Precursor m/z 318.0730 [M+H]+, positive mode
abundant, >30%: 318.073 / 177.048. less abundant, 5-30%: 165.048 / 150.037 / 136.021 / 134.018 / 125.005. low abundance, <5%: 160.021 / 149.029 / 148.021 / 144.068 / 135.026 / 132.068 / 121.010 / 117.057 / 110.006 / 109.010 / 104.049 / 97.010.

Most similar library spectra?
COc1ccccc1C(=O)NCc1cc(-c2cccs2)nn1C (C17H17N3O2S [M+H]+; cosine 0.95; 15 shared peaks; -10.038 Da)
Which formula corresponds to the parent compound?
C15H15N3OS2
Peak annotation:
177.048 C9H9N2S+, 165.048 C8H9N2S+, 148.021 C8H6NS+, 136.021 C7H6NS+, 125.005 C6H5OS+
Structure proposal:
Cc1csc(C(=O)NCc2cc(-c3cccs3)nn2C)c1
Instrument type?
Orbitrap ID-X
Which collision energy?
NCE 20/30/60 merged
